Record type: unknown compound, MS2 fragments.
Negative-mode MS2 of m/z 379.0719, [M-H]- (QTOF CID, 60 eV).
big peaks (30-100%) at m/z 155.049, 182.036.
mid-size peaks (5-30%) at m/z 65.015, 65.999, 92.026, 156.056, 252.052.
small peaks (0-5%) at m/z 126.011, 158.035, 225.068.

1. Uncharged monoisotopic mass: 380.0789
2. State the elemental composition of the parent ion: C18H12ClN6O2-
3. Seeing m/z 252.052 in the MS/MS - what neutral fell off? C6H6ClN
4. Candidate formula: C18H13ClN6O2
5. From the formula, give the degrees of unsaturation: 15
6. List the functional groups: amide; benzene ring; pyridine; pyrazole; pyrimidine; aryl chloride
7. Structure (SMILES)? O=C(Cc1ccc(Cl)cn1)Nc1ccc(-n2ncc3c(=O)[nH]cnc32)cc1
